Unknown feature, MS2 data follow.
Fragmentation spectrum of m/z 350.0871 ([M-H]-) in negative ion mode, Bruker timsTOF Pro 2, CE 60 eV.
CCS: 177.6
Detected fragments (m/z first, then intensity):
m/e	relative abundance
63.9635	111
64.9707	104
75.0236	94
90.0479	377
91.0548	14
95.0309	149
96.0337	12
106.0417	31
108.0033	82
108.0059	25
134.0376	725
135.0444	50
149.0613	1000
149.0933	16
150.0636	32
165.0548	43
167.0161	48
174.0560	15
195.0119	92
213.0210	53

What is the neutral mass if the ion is [M-H]-? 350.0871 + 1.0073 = 351.0944 Da.
formula_candidates=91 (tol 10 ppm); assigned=C17H18FNO4S; error=+0.9 ppm; rdbe=9
Here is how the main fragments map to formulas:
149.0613 C9H9O2-, loss of C8H8FNO2S
134.0376 C8H6O2-, loss of C9H11FNO2S
95.0309 C6H4F-, loss of C11H13NO4S
90.0479 C7H6-, loss of C10H11FNO4S
75.0236 C6H3-, loss of C11H14FNO4S
64.9707 HO2S-, loss of C17H16FNO2
63.9635 O2S-, loss of C17H17FNO2
Best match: COC(=O)c1ccc(C)c(S(=O)(=O)NC(C)c2cccc(F)c2)c1 [C17H18FNO4S]
